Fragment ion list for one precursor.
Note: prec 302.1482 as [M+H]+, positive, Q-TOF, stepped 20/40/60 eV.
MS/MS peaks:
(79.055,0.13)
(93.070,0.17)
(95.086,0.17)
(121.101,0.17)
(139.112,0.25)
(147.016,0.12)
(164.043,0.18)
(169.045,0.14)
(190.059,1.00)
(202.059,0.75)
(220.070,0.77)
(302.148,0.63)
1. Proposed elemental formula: C14H18F3N3O
2. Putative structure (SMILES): FC(F)(F)c1ccnc(NC2CCOC3(CCCC3)C2)n1
